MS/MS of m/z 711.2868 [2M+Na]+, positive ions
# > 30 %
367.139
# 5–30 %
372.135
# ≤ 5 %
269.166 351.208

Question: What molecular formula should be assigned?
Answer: C17H20N4O4
Question: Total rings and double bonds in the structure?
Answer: 10
Question: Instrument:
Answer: Bruker timsTOF Pro 2
Question: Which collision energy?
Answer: 20/40/60 eV combined
Question: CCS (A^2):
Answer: 263.4
